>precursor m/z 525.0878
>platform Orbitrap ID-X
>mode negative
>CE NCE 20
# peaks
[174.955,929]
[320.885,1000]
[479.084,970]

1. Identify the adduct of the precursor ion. [M+HCOO]-
2. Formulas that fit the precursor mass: C18H32Cl2FO3PS2 (+0.9 ppm), C21H20O13 (-1.7 ppm), C13H22ClFN4O12 (-2.3 ppm), C15H25Cl2F2N4O5P (-2.4 ppm), C13H20F4N6O5S2 (+4.8 ppm); 244 CHNOPSFCl formulas within 5 ppm
3. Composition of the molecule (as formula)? C21H20O13
